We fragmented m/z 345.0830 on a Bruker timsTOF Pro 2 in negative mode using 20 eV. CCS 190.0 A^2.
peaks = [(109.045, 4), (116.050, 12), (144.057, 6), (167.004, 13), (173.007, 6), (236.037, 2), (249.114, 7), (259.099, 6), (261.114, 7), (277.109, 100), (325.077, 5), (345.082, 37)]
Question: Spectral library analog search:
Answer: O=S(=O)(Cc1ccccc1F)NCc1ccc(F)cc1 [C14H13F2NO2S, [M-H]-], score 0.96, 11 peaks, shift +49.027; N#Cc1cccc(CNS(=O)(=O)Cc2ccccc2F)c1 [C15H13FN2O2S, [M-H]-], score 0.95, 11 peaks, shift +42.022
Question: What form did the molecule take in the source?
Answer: [M-H]-
Question: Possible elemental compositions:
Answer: C16H15FN4O2S (+0.9 ppm), C15H19FO6S (+4.7 ppm), C9H15F4N6O2P (-7.9 ppm), C20H17ClF2O (-9.6 ppm), C9H16F2N4O8 (-9.7 ppm); 101 CHNOPSFCl formulas within 10 ppm
Question: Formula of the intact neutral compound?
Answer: C16H15FN4O2S
Question: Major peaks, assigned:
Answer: 325.077 C16H13N4O2S-; 173.007 C7H6FO2S-; 144.057 C8H6N3-
Question: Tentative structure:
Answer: c1cc(-n2cccn2)ncc1CNS(=O)(=O)Cc1ccccc1F
